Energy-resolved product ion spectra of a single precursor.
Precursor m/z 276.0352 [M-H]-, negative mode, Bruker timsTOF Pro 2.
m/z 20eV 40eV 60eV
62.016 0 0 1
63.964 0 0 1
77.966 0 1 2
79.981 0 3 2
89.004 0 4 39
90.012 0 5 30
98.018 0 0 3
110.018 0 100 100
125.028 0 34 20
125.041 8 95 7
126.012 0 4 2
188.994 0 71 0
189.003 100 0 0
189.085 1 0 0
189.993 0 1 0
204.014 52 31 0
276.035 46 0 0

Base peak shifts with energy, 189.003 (C7H6FO3S-) first, then 110.018 (C6H3FO-) at the top of the ramp.
{"formula": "C10H12FNO5S", "smiles": "COc1cc(S(=O)(=O)NC(C)C(=O)O)ccc1F", "name": "(2R)-2-(4-fluoro-3-methoxybenzenesulfonamido)propanoic acid"}
